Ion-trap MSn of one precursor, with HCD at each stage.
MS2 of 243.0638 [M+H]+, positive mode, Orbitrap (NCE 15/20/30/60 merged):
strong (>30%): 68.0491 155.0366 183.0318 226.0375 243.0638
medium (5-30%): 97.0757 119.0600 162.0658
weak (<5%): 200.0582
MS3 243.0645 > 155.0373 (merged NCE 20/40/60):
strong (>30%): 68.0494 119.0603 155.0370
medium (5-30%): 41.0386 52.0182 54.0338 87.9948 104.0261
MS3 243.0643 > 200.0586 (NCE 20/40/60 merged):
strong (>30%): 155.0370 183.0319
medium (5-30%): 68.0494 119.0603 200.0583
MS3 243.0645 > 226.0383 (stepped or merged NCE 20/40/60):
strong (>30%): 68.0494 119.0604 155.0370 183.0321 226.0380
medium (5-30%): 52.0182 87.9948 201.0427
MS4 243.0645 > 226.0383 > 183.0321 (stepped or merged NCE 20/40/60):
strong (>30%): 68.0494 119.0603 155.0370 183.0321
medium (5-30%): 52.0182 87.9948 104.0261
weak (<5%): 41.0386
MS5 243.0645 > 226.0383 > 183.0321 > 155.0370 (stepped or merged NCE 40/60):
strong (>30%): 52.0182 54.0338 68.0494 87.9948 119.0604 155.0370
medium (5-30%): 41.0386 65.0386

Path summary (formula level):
C9H12ClN4O2+ -(CHNO)-> C8H11ClN3O+
C9H12ClN4O2+ -(H3N)-> C9H9ClN3O2+ -(CHNO)-> C8H8ClN2O+ -(CO)-> C7H8ClN2+
- Which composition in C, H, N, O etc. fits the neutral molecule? C9H11ClN4O2
- What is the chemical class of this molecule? Organoheterocyclic compounds > Diazines > Pyrimidines and pyrimidine derivatives
- Deduced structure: N=C1CCCN1Cc1nc(O)nc(O)c1Cl
- Compound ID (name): Tipiracil
